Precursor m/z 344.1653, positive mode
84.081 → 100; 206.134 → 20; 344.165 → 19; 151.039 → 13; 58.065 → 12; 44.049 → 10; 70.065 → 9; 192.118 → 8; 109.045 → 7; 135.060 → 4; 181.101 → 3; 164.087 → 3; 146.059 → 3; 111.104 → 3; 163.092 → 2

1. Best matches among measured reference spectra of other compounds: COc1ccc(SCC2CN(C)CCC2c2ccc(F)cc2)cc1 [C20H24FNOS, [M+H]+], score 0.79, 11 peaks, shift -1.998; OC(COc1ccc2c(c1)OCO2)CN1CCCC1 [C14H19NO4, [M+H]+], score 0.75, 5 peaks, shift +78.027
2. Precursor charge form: [M+H]+
3. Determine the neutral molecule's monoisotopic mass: 343.1584
4. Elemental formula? C20H22FNO3
5. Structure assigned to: N-Methylparoxetine
6. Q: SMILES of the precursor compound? CN1CCC(c2ccc(F)cc2)C(COc2ccc3c(c2)OCO3)C1
7. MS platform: Orbitrap ID-X
8. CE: NCE 45%
